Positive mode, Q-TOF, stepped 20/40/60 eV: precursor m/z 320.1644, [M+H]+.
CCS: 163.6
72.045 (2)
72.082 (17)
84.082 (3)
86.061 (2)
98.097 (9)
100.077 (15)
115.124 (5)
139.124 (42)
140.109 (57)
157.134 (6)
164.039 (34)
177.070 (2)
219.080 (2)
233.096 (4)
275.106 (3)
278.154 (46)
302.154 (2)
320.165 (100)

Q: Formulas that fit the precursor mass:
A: C13H25N3O4S (+1.7 ppm), C9H24F2N5O3P (-4.3 ppm), C10H23F2N3O6 (+5.1 ppm), C8H23F2N7O2S (-9.6 ppm); 30 CHNOPSFCl formulas within 10 ppm
Q: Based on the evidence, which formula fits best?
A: C13H25N3O4S
Q: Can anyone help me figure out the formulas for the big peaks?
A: 278.154 C11H24N3O3S+, 164.039 C5H10NO3S+, 140.109 C8H14NO+, 139.124 C8H15N2+, 72.082 C4H10N+
Q: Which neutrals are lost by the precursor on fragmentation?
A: C2H2O (ketene) to 278.154
Q: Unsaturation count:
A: 3
Q: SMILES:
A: CC(=O)N1CCN(S(=O)(=O)C(C)C(=O)N(C)C)C(C)(C)C1
